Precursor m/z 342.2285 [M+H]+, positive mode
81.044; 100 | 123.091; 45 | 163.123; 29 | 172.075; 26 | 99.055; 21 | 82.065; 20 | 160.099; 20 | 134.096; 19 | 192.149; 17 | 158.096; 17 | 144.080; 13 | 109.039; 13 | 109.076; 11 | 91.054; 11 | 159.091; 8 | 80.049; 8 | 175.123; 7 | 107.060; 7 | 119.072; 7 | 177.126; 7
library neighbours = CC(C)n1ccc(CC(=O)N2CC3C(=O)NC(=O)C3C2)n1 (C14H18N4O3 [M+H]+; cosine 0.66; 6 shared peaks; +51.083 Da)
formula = C19H27N5O
precursor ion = C19H28N5O+
fragments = 163.123 C10H15N2+, 160.099 C10H12N2+, 123.091 C7H11N2+, 82.065 C5H8N+, 81.044 C4H5N2+
smiles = CC(C)n1ccc(CC(=O)N2CCc3nc(C(C)(C)C)ncc3C2)n1
instrument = Orbitrap ID-X
collision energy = NCE 60
